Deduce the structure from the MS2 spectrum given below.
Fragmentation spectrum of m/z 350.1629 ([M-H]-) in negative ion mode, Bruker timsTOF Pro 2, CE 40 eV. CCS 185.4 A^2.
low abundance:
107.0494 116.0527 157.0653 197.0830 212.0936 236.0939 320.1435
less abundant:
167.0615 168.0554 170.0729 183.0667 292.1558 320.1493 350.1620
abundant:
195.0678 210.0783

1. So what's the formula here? C19H21N5O2
2. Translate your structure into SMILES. OC1C2CC(CNc3ccc4nnc(-c5ccccc5)n4n3)C(C2)C1O
